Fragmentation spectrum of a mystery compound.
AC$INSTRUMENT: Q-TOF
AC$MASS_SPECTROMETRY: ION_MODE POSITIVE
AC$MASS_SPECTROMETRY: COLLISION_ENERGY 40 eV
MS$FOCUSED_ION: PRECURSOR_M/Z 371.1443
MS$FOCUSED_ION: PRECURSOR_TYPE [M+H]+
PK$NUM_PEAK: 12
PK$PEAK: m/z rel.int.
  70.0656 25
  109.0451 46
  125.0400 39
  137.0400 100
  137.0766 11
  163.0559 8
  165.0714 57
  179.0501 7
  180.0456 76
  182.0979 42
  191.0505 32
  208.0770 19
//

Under [M+H]+, neutral M equals 371.1443 - 1.0073 = 370.1370 Da.
104 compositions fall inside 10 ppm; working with C17H23FN2O4S (+2.1 ppm; RDBE 7).
Fragments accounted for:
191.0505 C11H8FO2+, loss of C6H16N2O2S
182.0979 C10H13FNO+, loss of C7H11NO3S
180.0456 C9H7FNO2+, loss of C8H17NO2S
165.0714 C10H10FO+, loss of C7H14N2O3S
137.0400 C8H6FO+, loss of C9H18N2O3S
125.0400 C7H6FO+, loss of C10H18N2O3S
109.0451 C7H6F+, loss of C10H18N2O4S; fluorobenzyl
Substructure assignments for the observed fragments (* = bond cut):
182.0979 *N1CCC(Oc2cccc(F)c2)C1
165.0714 *CCC(C*)Oc1cccc(F)c1
125.0400 *C(*)Oc1cccc(F)c1
The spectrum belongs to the C17H23FN2O4S compound CS(=O)(=O)CC1(CNC(=O)N2CCC(Oc3cccc(F)c3)C2)CC1.
